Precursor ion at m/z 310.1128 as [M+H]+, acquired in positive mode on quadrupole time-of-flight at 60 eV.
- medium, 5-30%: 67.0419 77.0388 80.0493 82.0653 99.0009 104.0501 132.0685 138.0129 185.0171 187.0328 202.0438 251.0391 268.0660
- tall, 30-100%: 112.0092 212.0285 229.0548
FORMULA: C16H15N5S
GROUPS: primary amine; aniline nitrogen; benzene ring; piperidine; pyrrolidine; pyrimidine
SMILES: NC12CC1CN(c1ncnc3c(-c4ccccc4)nsc13)C2
